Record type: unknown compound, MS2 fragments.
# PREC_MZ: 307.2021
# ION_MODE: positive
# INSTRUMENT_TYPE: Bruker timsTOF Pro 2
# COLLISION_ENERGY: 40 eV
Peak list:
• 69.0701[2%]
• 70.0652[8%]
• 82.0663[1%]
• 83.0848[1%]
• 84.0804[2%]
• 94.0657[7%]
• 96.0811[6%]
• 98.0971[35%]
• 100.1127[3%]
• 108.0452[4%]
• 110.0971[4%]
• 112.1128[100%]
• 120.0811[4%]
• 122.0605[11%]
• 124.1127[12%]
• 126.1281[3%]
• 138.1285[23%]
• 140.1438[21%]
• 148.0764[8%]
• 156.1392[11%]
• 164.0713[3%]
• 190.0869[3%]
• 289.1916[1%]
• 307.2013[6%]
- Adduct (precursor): [M+H]+
- Major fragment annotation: 156.1392 C9H18NO+; 140.1438 C9H18N+; 138.1285 C9H16N+; 124.1127 C8H14N+; 122.0605 C7H8NO+; 112.1128 C7H14N+; 98.0971 C6H12N+; 70.0652 C4H8N+
- Based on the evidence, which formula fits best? C17H26N2O3
- Unsaturation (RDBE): 6
- What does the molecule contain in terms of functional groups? amide; alcohol; tertiary amine; benzene ring; piperidine
- Which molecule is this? N-{4-[2-hydroxy-3-(4-methylpiperidin-1-yl)propoxy]phenyl}acetamide
- Give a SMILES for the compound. N1(CC(O)COc2ccc(NC(C)=O)cc2)CCC(C)CC1
